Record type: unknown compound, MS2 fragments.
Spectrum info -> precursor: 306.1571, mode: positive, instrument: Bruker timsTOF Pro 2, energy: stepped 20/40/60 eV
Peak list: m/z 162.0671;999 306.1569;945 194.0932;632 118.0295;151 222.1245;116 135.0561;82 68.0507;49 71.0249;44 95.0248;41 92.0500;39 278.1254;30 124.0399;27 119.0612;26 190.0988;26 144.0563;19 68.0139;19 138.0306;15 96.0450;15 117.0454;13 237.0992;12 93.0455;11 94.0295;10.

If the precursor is [M+H]+, then M = 306.1571 - 1.0073 = 305.1498 Da.
Within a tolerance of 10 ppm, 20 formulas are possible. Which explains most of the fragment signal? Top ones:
C14H19N5O3 +3.4 ppm, 100%
C12H21F2N5S +4.1 ppm, 52%
C12H16FN9 -4.7 ppm, 64%
C14H19F4N3 -5.5 ppm, 61%
C19H19N3O -9.8 ppm, 65%
Note: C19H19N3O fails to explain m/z 194.0932, but C14H19N5O3 accounts for it as C9H12N3O2+.
best_formula=C14H19N5O3 ppm_error=+3.4 rdbe=8
Identify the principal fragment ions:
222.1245 C11H16N3O2+, loss of C3H4N2O
194.0932 C9H12N3O2+, loss of C5H8N2O
162.0671 C8H8N3O+, loss of C6H12N2O2
135.0561 C7H7N2O+, loss of C7H13N3O2
118.0295 C7H4NO+, loss of C7H16N4O2
71.0249 C2H3N2O+, loss of C12H17N3O2
68.0507 C4H6N+, loss of C10H14N4O3
Structure: n1cnc(N2CC(OC)CC2c2nnc(C)o2)cc1OCC (C14H19N5O3).
